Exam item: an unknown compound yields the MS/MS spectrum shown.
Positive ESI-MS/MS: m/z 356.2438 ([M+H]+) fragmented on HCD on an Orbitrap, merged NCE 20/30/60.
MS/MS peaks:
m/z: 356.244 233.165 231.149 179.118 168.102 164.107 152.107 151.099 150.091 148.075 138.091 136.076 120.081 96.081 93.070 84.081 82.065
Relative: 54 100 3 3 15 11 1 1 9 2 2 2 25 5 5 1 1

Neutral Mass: 355.2372
Precursor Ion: C20H30N5O+
Fragments: 233.165 C14H21N2O+; 164.107 C10H14NO+; 150.091 C9H12NO+; 120.081 C8H10N+; 96.081 C6H10N+
Formula: C20H29N5O
Rdbe: 9
Groups: methoxy, tertiary amine, aniline nitrogen, pyridine, piperidine, pyrimidine
Smiles: COc1c(C)cnc(CN2CCCC(N(C)c3ncc(C)cn3)C2)c1C
